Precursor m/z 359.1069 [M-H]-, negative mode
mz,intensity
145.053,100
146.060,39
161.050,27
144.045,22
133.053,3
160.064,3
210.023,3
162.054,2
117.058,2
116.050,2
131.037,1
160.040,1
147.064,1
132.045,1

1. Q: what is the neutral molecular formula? C18H20N2O4S
2. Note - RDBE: 10
3. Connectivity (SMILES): COc1ccc(CCNS(=O)(=O)c2ccc3c(c2)CCC(=O)N3)cc1
4. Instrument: Bruker timsTOF Pro 2
5. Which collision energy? 60 eV
6. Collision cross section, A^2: 177.3
